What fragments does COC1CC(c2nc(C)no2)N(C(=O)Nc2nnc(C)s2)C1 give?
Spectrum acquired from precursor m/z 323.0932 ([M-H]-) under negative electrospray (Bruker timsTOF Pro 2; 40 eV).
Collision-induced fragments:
66.035 = 113
91.028 = 32
109.041 = 999
114.013 = 64
134.033 = 27
134.037 = 21
182.090 = 52
207.035 = 50
235.085 = 40
Ion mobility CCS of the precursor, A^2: 181.3
